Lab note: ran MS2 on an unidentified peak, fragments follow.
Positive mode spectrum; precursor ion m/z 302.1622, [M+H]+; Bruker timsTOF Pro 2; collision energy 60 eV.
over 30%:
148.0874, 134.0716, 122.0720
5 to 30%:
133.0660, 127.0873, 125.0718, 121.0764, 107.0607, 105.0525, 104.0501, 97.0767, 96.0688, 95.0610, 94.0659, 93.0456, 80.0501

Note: [M+H]+ assumed; M = 302.1622 - 1.0073 = 301.1549 Da.
With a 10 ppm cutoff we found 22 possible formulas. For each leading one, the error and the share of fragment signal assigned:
C12H20FN5O3 -0.3 ppm, 96%
C13H24N3O3P -2.0 ppm, 96%
C15H19N5O2 +3.5 ppm, 96%
C12H23N5O2S -7.7 ppm, 96%
Equal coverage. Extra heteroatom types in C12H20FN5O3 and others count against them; C15H19N5O2 stands (+3.5 ppm, RDBE 9).
Which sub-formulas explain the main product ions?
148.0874 C8H10N3+, loss of C7H10N2O2
134.0716 C7H8N3+, loss of C8H12N2O2
122.0720 C6H8N3+, loss of C9H12N2O2
121.0764 C7H9N2+, loss of C8H11N3O2
107.0607 C6H7N2+, loss of C9H13N3O2
97.0767 C5H9N2+, loss of C10H11N3O2
95.0610 C5H7N2+, loss of C10H13N3O2
94.0659 C6H8N+, loss of C9H12N4O2
80.0501 C5H6N+, loss of C10H14N4O2
Which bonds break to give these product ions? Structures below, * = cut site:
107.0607 *c1c(C)nn(C)c1C
97.0767 *c1cnn(C)c1C
95.0610 *c1cnn(C)c1C
The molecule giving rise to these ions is Cc1nn(C)c(C)c1OCc1cc(-c2cnn(C)c2C)no1 (C15H19N5O2).
